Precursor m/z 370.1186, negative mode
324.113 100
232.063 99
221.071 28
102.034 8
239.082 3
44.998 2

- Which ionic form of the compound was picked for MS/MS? [M+HCOO]-
- Chemical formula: C21H15N3O
- Any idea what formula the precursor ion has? C22H16N3O3-
- Proposed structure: N#Cc1ccc(C=Nc2ccccc2C(=O)Nc2ccccc2)cc1
- Instrument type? Orbitrap ID-X
- Energy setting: 20% (normalized)
